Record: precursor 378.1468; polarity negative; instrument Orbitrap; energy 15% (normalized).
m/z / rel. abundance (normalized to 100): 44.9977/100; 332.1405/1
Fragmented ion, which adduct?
[M+HCOO]-
Theoretical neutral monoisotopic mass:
333.1489
What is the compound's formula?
C17H20FN3O3
Formula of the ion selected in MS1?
C18H21FN3O5-
How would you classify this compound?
Quinolines and derivatives / Quinoline carboxylic acids
Can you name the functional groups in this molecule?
carboxylic acid; tertiary amine; aniline nitrogen; benzene ring; pyridine; piperazine; aryl fluoride
Q: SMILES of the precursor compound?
CCn1cc(C(=O)O)c(=O)c2cc(F)c(N3CCN(C)CC3)cc21
Compound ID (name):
Pefloxacin
